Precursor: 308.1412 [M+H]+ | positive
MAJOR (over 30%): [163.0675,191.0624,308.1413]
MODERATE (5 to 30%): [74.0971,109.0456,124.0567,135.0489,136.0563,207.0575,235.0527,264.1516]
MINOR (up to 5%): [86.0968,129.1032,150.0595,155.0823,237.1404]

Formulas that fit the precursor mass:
C8H18FN9OS (+0.1 ppm), C15H18FN3O3 (+2.3 ppm), C10H21N5O4S (+8.1 ppm); 31 CHNOPSFCl formulas within 10 ppm
Neutral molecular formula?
C15H18FN3O3
Determine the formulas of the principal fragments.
264.1516 C14H19FN3O+, 235.0527 C11H8FN2O3+, 207.0575 C10H8FN2O2+, 191.0624 C10H8FN2O+, 163.0675 C9H8FN2+, 109.0456 C7H6F+, 74.0971 C4H12N+
Give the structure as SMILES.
CCN(CC)C(=O)Cn1c(Cc2ccc(F)cc2)noc1=O
Title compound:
N,N-diethyl-2-{3-[(4-fluorophenyl)methyl]-5-oxo-4,5-dihydro-1,2,4-oxadiazol-4-yl}acetamide
MS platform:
Bruker timsTOF Pro 2
CE:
20 eV
Collision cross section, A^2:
163.2
